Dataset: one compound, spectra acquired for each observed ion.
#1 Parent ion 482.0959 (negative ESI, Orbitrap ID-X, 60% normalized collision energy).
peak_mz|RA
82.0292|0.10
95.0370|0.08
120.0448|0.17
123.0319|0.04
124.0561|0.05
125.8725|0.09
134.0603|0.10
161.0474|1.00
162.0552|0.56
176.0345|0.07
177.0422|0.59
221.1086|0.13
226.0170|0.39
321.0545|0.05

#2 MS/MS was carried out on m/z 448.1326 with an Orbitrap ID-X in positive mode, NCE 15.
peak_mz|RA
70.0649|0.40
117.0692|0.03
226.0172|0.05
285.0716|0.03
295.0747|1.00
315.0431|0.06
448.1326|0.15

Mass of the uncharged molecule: 447.1265 from 482.0959 as [M+Cl]-, 447.1253 from 448.1326 as [M+H]+.
1. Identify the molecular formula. C21H22FN3O5S
2. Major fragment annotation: from the [M+Cl]- precursor, 321.0545 C14H13N2O5S-, 124.0561 C7H7FN-, 120.0448 C7H6NO-, 82.0292 C4H4NO-
3. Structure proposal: Cc1ccc(NC(=O)C2CCCN2S(=O)(=O)c2cc3c(cc2C)NC(=O)CO3)cc1F
